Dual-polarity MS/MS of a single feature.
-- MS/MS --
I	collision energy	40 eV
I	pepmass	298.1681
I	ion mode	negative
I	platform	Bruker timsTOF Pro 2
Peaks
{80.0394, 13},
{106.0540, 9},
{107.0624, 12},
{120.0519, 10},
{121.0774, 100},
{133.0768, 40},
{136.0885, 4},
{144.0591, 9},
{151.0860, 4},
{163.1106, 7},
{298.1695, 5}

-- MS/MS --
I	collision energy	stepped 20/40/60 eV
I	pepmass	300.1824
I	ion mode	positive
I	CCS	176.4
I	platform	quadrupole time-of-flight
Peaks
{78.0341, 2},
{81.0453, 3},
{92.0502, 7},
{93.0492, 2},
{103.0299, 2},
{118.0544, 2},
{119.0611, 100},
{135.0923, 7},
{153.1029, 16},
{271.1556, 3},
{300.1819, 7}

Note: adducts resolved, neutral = 299.1754 from 298.1681 as [M-H]-; 299.1751 from 300.1824 as [M+H]+.
Formula	C16H21N5O
Fragments	from the [M-H]- precursor, 133.0768 C8H9N2-; 121.0774 C7H9N2-; 107.0624 C6H7N2-; 106.0540 C6H6N2-; 80.0394 C4H4N2-
Smiles	Cn1cc(CNCC2CCCOC2c2ccn[nH]2)cc1C#N
